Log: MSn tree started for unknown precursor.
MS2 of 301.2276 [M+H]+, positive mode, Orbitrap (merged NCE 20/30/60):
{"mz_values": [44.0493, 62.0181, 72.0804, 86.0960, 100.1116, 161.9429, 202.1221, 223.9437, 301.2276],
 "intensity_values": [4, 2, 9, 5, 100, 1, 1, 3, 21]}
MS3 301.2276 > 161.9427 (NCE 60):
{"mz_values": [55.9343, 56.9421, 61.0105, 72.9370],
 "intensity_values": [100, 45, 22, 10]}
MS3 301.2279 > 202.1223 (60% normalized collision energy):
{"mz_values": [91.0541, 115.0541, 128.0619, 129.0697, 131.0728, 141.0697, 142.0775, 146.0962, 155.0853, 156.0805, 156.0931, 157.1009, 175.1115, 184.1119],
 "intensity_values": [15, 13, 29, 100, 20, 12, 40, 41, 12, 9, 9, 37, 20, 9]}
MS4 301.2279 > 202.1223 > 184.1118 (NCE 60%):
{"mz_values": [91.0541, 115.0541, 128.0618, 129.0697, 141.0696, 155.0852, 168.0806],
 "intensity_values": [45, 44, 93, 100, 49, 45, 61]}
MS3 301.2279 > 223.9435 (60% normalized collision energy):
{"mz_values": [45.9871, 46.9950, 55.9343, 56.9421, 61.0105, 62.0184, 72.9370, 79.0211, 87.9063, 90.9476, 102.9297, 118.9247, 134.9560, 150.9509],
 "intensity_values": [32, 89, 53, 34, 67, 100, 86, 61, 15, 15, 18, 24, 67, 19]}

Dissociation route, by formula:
C19H29N2O+ -(C6H13N)-> C13H16NO+ -(H2O)-> C13H14N+
formula	C19H28N2O
smiles	CCN(CC)C(C)C(=O)Nc1c2c(cc3c1CCC3)CCC2
